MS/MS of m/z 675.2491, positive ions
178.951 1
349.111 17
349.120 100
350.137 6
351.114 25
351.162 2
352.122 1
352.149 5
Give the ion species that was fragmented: [2M+Na]+
Best-fit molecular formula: C18H19ClN4
Which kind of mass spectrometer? Bruker timsTOF Pro 2
Energy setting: 40 eV
Collision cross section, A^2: 258.3
